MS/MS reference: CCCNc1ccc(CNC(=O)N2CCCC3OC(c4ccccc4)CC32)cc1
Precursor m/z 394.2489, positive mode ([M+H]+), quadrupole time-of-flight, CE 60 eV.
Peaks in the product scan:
148.113 999
106.066 761
94.066 143
119.074 137
100.076 65
118.065 59
77.038 52
184.113 42
156.080 37
136.113 32
105.034 31
79.054 25
91.055 24
126.056 21
Collision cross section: 206.8
